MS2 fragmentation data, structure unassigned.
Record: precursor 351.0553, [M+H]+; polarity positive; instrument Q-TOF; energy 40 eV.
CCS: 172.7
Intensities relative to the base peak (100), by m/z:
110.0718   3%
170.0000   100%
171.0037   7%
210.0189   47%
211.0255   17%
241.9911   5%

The [M+H]+ assignment implies a neutral mass of 351.0553 - 1.0073 = 350.0480 Da.
Formula: C15H12F2N4S2, +2.5 ppm, RDBE 11 (one of 137 candidates at 10 ppm).
Fragment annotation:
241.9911 C10H6F2NS2+, loss of C5H7N3
210.0189 C10H6F2NS+, loss of C5H7N3S
Rough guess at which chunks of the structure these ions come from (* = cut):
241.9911 *SCc1nc(-c2c(F)cccc2F)cs1
210.0189 *Cc1nc(-c2c(F)cccc2F)cs1
Here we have 3-cyclopropyl-5-({[4-(2,6-difluorophenyl)-1,3-thiazol-2-yl]methyl}sulfanyl)-4H-1,2,4-triazole, C15H12F2N4S2, whose SMILES is Fc1cccc(F)c1-c1csc(CSc2nnc(C3CC3)[nH]2)n1.
